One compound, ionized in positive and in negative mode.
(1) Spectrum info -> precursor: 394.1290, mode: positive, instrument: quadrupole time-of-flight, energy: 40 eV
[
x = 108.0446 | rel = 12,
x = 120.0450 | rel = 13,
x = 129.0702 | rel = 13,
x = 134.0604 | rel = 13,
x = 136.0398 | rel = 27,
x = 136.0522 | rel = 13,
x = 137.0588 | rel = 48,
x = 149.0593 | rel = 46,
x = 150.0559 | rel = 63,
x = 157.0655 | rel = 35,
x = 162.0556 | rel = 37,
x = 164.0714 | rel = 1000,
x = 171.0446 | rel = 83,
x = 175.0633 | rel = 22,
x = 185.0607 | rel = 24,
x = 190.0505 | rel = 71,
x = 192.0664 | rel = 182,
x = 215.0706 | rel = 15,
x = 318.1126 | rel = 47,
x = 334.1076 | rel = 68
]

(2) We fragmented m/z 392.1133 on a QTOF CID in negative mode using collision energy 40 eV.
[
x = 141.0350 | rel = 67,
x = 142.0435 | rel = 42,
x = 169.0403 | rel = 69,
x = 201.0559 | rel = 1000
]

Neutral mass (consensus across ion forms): 393.1217 from 394.1290 as [M+H]+; 393.1206 from 392.1133 as [M-H]-
Q: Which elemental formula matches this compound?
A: C22H19NO6
Q: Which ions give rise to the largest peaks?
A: from the [M+H]+ precursor, 334.1076 C20H16NO4+; 192.0664 C10H10NO3+; 190.0505 C10H8NO3+; 171.0446 C11H7O2+; 164.0714 C9H10NO2+
Q: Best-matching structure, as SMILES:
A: COC(=O)c1ccc2ccccc2c1OCC(=O)Nc1ccc2c(c1)OCCO2
